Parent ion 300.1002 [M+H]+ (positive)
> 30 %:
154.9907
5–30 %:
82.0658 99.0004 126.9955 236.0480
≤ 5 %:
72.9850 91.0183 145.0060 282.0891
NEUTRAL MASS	299.0924
FORMULA	C14H18ClNO4
SMILES	CCOC1CC(O)(CNC(=O)c2ccc(Cl)c(O)c2)C1
INSTRUMENT	Bruker timsTOF Pro 2
COLLISION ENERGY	stepped 20/40/60 eV
CCS	170.2
